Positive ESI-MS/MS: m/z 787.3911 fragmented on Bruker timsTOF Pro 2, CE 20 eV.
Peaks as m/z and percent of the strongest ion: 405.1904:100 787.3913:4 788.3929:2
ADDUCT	[2M+Na]+
FORMULA	C21H26N4O3
